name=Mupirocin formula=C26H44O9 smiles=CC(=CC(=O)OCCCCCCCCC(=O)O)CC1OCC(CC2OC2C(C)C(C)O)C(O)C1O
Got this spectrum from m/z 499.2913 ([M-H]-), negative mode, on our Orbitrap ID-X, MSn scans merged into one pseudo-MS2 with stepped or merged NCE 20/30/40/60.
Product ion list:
tall (above 30% of base peak): 173.118. medium (5-30%): 127.113. short (below 5%): 123.045, 155.107, 499.290.
